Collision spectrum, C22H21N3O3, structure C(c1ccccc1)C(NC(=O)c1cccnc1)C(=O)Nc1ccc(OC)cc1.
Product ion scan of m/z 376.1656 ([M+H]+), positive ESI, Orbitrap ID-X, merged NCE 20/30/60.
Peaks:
mz,intensity,formula
78.034,10,C5H4N+
106.029,51,C6H4NO+
134.048,19,C7H6N2O+
196.076,6,
198.092,4,
225.102,100,C14H13N2O+
253.097,16,C15H13N2O2+
376.166,8,C22H22N3O3+
